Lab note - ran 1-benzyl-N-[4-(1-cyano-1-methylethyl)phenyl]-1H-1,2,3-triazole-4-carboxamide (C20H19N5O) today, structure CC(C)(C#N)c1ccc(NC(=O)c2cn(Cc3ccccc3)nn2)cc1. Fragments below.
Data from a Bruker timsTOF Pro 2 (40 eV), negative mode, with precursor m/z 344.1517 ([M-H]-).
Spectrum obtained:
102.037	21
128.049	144
156.082	64
159.096	21
184.077	249
197.072	999
198.089	29
224.083	446
